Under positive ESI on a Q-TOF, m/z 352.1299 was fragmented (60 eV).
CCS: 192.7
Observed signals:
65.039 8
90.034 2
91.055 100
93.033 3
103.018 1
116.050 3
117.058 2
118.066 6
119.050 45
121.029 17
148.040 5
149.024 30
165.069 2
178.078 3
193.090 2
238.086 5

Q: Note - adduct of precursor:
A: [M+H]+
Q: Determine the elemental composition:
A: C19H17N3O4
Q: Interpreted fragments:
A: 121.029 C7H5O2+, 119.050 C8H7O+, 91.055 C7H7+
Q: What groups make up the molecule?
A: ester; amide; benzene ring
Q: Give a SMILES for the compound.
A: Cc1ccccc1-c1nnc(-c2ccc(C(=O)OC(C)C(N)=O)cc2)o1
